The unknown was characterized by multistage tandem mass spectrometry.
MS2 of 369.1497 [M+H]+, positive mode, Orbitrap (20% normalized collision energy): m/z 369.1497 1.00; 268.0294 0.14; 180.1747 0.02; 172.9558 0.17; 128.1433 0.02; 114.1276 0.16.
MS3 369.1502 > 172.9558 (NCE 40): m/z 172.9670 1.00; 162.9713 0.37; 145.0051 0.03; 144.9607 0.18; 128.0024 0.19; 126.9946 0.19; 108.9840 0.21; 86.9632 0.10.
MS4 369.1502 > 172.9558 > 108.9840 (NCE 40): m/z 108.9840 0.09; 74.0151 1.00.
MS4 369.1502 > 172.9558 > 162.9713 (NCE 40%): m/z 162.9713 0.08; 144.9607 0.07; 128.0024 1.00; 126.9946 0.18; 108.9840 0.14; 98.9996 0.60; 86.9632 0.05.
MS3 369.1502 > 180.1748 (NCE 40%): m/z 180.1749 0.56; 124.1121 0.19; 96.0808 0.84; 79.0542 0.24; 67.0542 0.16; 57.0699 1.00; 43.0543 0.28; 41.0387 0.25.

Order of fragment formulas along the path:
C19H27Cl2N2O+ -(C12H24N2)-> C7H3Cl2O+ -(CHClO)-> C6H2Cl+
C19H27Cl2N2O+ -(C7H5Cl2NO)-> C12H22N+
formula	C19H26Cl2N2O
class	Benzene and substituted derivatives / Benzoic acids and derivatives
smiles	CC(C)(C)CCN1CC2C(CNC(=O)c3cc(Cl)cc(Cl)c3)C2C1
